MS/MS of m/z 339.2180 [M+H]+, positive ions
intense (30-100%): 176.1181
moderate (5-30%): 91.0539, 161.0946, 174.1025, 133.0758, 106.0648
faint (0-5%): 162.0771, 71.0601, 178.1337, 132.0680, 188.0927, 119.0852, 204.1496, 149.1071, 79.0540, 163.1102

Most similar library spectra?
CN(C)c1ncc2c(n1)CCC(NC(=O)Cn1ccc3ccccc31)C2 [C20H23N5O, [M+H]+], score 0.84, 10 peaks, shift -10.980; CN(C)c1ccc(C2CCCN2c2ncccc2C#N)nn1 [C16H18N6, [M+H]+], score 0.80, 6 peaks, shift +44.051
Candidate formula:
C20H26N4O
What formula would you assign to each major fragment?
178.1337 C10H16N3+; 176.1181 C10H14N3+; 174.1025 C10H12N3+; 161.0946 C9H11N3+; 133.0758 C8H9N2+; 132.0680 C8H8N2+; 106.0648 C7H8N+; 91.0539 C7H7+
Which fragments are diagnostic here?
91.0539 = benzyl/tropylium
Give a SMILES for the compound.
CCC(C(=O)NC1CCc2nc(N(C)C)ncc2C1)c1ccccc1
Instrument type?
Orbitrap ID-X
Which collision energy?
NCE 60%
